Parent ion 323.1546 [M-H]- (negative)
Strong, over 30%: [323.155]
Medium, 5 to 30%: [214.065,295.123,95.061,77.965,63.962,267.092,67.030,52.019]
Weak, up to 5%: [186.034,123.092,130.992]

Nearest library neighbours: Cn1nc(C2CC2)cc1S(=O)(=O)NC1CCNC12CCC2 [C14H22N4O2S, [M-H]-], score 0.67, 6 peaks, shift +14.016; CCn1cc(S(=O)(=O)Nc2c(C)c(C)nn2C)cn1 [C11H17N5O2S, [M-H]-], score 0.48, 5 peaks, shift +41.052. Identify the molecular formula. C15H24N4O2S. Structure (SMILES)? O=S(=O)(NC1CCNC12CCC2)c1ccnn1CC1CCC1. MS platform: Orbitrap ID-X, MSn scans merged into one pseudo-MS2. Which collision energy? NCE 20/40/45/60 merged.
